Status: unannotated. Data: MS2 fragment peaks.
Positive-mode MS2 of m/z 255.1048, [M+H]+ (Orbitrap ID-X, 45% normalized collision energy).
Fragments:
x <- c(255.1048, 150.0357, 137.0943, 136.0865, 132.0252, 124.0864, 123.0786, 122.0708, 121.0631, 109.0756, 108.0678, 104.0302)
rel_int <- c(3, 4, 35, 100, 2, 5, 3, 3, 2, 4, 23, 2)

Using [M+H]+, the arithmetic 255.1048 - 1.0073 gives 254.0975 Da for M.
Formula: C11H12F2N4O, -1.6 ppm, RDBE 7 (one of 9 candidates at 5 ppm).
Top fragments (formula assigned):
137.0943 C7H11N3+, loss of C4H2F2NO
136.0865 C7H10N3+, loss of C4H3F2NO
124.0864 C6H10N3+, loss of C5H3F2NO
109.0756 C6H9N2+, loss of C5H4F2N2O
108.0678 C6H8N2+, loss of C5H5F2N2O
The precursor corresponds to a C11H12F2N4O species with structure CCc1cc(NCc2cc(C(F)F)on2)ncn1.
